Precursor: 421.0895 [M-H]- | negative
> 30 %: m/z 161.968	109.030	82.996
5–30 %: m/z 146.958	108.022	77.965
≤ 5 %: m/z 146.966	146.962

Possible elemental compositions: C19H22N2O5S2 (-0.6 ppm), C23H20ClN2O2P (+4.0 ppm), C13H24FO12P (-5.1 ppm); 264 CHNOPSFCl formulas within 10 ppm
Predicted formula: C19H22N2O5S2
Q: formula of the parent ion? C19H21N2O5S2-
Assigned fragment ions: 161.968 C4H4NO2S2-; 109.030 C6H5O2-; 108.022 C6H4O2-; 82.996 C4H3S-; 77.965 NO2S-
Which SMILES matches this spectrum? O=C(NCC1COc2ccccc2O1)C1CCN(S(=O)(=O)c2cccs2)CC1
MS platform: Bruker timsTOF Pro 2
Energy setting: 60 eV
Collision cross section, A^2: 193.3
